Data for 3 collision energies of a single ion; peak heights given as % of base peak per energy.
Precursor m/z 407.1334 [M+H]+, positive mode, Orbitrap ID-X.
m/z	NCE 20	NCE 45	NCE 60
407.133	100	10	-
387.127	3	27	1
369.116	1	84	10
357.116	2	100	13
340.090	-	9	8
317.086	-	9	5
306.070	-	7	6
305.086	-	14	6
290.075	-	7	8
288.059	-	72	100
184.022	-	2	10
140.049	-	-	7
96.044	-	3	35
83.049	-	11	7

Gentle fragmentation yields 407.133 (C22H20FN4OS+) as the main ion, while stronger fragmentation makes 288.059 (C17H10N3S+) the main ion.
{"fragments": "387.127 C22H19N4OS+, 369.116 C22H17N4S+, 357.116 C21H17N4S+, 305.086 C17H13N4S+, 288.059 C17H10N3S+, 96.044 C5H6NO+, 83.049 C5H7O+", "formula": "C22H19FN4OS", "smiles": "OCC1(F)CCN(c2nc(-c3ccccn3)nc3scc(-c4ccccc4)c23)C1"}
